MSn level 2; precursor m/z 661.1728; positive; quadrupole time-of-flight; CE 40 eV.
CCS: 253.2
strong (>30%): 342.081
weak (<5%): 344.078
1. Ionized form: [2M+Na]+
2. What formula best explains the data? C13H21NO4S2
3. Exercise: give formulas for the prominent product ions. 342.081 C13H21NNaO4S2+
